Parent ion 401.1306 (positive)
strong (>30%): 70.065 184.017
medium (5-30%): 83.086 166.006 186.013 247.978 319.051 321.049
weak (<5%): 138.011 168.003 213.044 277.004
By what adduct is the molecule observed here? [M+H]+. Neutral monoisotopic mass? 400.1224. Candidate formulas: C14H18F2N8O2S (-2.1 ppm), C12H24ClF3N2O7 (+2.3 ppm), C18H25ClN2O4S (+2.4 ppm); 173 CHNOPSFCl formulas within 10 ppm. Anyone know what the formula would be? C18H25ClN2O4S. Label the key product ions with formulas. 319.051 C12H16ClN2O4S+; 184.017 C8H7ClNO2+; 70.065 C4H8N+. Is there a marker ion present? 70.065 = pyrrolinium (proline/pyrrolidine immonium). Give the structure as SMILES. O=C(COC1CCCCC1)Nc1ccc(Cl)c(S(=O)(=O)N2CCCC2)c1. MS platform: Bruker timsTOF Pro 2. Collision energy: 40 eV. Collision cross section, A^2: 201.0.
